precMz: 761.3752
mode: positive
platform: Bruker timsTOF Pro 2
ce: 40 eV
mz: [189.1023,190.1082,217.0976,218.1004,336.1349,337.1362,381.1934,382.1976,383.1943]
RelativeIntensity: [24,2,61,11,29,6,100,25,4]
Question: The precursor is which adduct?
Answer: [2M+H]+
Question: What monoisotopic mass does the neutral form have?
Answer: 380.1848
Question: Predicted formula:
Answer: C21H24N4O3
Question: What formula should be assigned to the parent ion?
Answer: C42H49N8O6+
Question: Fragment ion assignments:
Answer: 381.1934 C21H25N4O3+; 336.1349 C19H18N3O3+; 217.0976 C12H13N2O2+; 189.1023 C11H13N2O+
Question: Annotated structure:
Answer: CCCn1c(=O)n(CC(=O)Nc2cccc(C(=O)N(C)C)c2)c2ccccc21
